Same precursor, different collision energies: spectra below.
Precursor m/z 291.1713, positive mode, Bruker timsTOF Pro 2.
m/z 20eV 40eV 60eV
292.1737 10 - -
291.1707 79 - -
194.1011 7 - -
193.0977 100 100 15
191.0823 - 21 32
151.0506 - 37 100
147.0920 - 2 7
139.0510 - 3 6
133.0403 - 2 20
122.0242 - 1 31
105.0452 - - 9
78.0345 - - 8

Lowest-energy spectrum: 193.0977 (C10H13N2O2+) on top. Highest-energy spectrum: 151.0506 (C7H7N2O2+) on top.
adduct	[M+H]+
formula	C16H22N2O3
smiles	COC1CCCC1OC(=O)c1ccc(N2CCCC2)nc1
